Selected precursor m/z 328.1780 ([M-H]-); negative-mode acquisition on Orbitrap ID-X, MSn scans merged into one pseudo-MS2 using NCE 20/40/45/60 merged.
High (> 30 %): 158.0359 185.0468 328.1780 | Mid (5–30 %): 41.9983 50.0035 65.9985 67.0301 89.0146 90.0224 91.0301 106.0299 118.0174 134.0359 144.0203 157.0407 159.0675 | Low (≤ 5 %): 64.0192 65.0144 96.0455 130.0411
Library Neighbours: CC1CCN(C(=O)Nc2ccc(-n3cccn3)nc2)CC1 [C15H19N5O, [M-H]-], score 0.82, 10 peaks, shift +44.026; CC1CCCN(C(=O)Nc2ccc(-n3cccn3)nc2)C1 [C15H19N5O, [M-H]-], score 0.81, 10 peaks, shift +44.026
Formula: C17H23N5O2
Fragments: 185.0468 C9H5N4O-, 159.0675 C8H7N4-, 157.0407 C9H5N2O-, 90.0224 C5H2N2-, 89.0146 C5HN2-, 67.0301 C3H3N2-, 65.9985 C3NO-, 41.9983 CNO-
Groups: methoxy, urea, pyridine, piperidine, pyrazole
Smiles: COCC1(C)CCN(C(=O)Nc2ccc(-n3cccn3)nc2)CC1
